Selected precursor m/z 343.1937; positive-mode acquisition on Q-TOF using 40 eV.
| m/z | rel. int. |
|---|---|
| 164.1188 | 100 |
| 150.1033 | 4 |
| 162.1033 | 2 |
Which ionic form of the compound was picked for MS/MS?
[M+H]+
From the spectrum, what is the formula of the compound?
C19H23FN4O
Ion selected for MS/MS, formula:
C19H24FN4O+
Report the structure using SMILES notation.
Fc1ccc2c(c1)C(NCc1cnc(N3CCCC3)nc1)CCCO2
